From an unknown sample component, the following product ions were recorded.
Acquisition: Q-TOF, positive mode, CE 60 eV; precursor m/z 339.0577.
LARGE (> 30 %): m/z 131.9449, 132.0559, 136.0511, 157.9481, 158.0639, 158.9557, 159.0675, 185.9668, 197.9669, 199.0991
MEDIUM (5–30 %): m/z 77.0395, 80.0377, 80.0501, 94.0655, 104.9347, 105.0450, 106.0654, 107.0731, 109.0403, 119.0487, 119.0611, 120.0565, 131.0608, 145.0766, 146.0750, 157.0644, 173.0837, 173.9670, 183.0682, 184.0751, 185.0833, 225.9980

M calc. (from [M+H]+): 339.0577 - 1.0073 = 338.0504 Da
Allowing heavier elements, C12H15BrN6O fits at +4.0 ppm (RDBE 8).
Can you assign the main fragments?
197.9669 C6H5BrN3+, loss of C6H11N3O
185.9668 C5H5BrN3+, loss of C7H11N3O
158.9557 C4H4BrN2+, loss of C8H12N4O
157.9481 C4H3BrN2+, loss of C8H13N4O
136.0511 C6H6N3O+, loss of C6H10BrN3
Cleaved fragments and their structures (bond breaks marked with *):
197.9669 *CN(C*)c1ncncc1Br
158.9557 *c1ncncc1Br
157.9481 *c1ncncc1Br
136.0511 *C(OC)C(*)c1cn(C)nn1
Formula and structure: C12H15BrN6O; COC1CN(c2ncncc2Br)CC1c1cn(C)nn1
